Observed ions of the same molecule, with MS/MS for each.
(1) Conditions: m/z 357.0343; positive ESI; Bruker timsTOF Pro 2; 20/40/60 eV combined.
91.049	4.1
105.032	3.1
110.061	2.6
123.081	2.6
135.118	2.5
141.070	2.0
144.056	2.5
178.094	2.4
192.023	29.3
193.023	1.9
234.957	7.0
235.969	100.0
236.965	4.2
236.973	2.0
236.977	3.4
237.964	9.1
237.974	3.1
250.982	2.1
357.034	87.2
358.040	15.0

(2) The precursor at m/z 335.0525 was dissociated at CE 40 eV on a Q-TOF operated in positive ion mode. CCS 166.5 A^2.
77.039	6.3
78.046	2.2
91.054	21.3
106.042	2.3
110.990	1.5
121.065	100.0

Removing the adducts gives 334.0451 from 357.0343 as [M+Na]+; 334.0452 from 335.0525 as [M+H]+.
Chemical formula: C15H14N2O3S2. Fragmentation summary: from the [M+H]+ precursor, 121.065 C8H9O+; 91.054 C7H7+; 77.039 C6H5+. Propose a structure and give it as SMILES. COc1cccc(CS(=O)Cc2noc(-c3ccsc3)n2)c1.
